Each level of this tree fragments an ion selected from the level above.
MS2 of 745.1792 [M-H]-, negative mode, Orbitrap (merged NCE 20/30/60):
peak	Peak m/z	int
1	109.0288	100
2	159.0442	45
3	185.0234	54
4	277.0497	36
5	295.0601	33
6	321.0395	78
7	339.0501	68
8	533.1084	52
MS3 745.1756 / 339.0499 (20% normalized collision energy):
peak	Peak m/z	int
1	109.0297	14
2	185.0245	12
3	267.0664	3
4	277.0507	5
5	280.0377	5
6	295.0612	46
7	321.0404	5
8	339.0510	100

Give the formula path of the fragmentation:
C38H33O16-, minus C20H22O9 gives C18H11O7-
1. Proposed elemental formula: C38H34O16
2. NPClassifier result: Shikimates and Phenylpropanoids; Lignans; Neolignans
3. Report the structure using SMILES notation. COC(=O)C(Cc1ccc(O)c(O)c1)OC(=O)C=Cc1ccc(O)c2c1C(C(=O)OC(Cc1ccc(O)c(O)c1)C(=O)OC)C(c1ccc(O)c(O)c1)O2
4. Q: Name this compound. Dimethyl lithospermate B
5. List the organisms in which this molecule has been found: Salvia przewalskii, Cynoglossum stylosum
